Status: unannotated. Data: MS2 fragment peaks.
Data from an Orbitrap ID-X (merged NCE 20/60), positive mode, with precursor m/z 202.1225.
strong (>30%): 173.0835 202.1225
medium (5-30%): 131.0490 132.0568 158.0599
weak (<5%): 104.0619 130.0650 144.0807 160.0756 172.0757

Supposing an [M+H]+ ion, M works out to 202.1225 - 1.0073 = 201.1152 Da.
We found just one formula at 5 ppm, C13H15NO, with -0.7 ppm error and RDBE 7.
Breaking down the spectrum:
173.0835 C11H11NO+, loss of C2H5
172.0757 C11H10NO+, loss of C2H6
158.0599 C10H8NO+, loss of C3H8
144.0807 C10H10N+, loss of C3H6O
130.0650 C9H8N+, loss of C4H8O
Fragment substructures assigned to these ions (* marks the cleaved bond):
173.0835 *Cc1cc(=O)c2ccccc2n1C
172.0757 *Cc1cc(=O)c2ccccc2n1C
158.0599 *c1cc(=O)c2ccccc2n1C
Into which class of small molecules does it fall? Organoheterocyclic compounds / Quinolines and derivatives
Here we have Leptomerine, C13H15NO, whose SMILES is CCCc1cc(=O)c2ccccc2n1C.
